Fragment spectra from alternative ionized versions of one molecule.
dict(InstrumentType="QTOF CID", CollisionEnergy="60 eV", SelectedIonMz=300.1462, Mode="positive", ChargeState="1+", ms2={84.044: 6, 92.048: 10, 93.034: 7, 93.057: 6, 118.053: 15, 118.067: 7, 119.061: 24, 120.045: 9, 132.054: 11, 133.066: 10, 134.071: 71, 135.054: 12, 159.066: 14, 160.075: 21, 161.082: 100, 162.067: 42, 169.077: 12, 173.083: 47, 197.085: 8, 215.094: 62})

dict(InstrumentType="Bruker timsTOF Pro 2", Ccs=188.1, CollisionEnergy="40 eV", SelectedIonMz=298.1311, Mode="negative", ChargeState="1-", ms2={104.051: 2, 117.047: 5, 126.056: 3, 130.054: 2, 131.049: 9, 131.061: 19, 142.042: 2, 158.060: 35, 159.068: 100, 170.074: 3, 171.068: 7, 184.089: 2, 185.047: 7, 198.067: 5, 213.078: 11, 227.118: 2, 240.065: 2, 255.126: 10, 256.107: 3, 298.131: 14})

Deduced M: 299.1389 from 300.1462 as [M+H]+; 299.1384 from 298.1311 as [M-H]-.
1. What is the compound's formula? C15H17N5O2
2. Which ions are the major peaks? from the [M+H]+ precursor, 215.094 C11H11N4O+; 173.083 C9H9N4+; 169.077 C11H9N2+; 161.082 C8H9N4+; 159.066 C8H7N4+
3. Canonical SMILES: CCN1CC(C(=O)Nc2ccc(-c3nnc[nH]3)cc2)CC1=O
4. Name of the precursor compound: 1-ethyl-5-oxo-N-[4-(4H-1,2,4-triazol-3-yl)phenyl]pyrrolidine-3-carboxamide
